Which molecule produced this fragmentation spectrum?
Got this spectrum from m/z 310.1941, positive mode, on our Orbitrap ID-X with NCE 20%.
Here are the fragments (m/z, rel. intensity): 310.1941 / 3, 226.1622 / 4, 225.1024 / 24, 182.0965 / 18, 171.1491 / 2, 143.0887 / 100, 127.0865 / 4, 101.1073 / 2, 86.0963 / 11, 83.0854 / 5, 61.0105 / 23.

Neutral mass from [M+H]+: 310.1941 - 1.0073 = 309.1868 Da.
Entry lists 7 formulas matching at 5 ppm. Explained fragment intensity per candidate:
C13H25F2N3O3 +1.4 ppm, 12%
C16H27N3OS -2.1 ppm, 78%
C18H28ClNO +2.9 ppm, 8%
C9H24FN9S +2.9 ppm, 75%
C17H28NO2P +3.4 ppm, 8%
Fragments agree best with C16H27N3OS, which has 5 rings plus double bonds and a -2.1 ppm error.
With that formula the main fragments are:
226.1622 C13H24NS+, loss of C3H4N2O
143.0887 C8H15S+, loss of C8H13N3O
86.0963 C5H12N+, loss of C11H16N2OS
83.0854 C6H11+, loss of C10H17N3OS
61.0105 C2H5S+, loss of C14H23N3O
Substructure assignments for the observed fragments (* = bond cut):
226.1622 *C1(NCCSC2CCCCC2)CCCC1
143.0887 *CCSC1CCCCC1
86.0963 *NC1(*)CCCC1
83.0854 *C1CCCCC1
The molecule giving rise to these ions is Cc1nc(C2(NCCSC3CCCCC3)CCCC2)no1 (C16H27N3OS).
